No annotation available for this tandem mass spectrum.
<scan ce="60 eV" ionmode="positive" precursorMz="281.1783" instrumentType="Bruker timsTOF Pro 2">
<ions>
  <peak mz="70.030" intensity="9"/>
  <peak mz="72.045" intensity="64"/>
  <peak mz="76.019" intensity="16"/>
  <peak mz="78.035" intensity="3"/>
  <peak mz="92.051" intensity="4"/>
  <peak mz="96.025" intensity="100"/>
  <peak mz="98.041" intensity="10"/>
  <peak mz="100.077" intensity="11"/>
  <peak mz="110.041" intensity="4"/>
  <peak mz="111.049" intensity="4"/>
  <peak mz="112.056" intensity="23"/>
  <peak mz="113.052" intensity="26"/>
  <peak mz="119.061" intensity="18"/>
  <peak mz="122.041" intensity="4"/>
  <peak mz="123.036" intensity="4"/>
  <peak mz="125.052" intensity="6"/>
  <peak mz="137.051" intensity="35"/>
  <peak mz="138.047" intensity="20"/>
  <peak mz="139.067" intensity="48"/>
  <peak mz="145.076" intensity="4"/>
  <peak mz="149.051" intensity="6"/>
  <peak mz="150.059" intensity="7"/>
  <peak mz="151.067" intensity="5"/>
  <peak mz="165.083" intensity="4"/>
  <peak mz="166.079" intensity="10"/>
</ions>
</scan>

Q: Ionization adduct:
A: [M+H]+
Q: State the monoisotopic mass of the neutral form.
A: 280.1699
Q: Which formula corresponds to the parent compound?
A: C14H21FN4O
Q: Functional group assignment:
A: aniline nitrogen, urea, pyridine, piperazine, aryl fluoride
Q: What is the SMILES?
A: CCN(CC)C(=O)N1CCN(c2ncccc2F)CC1
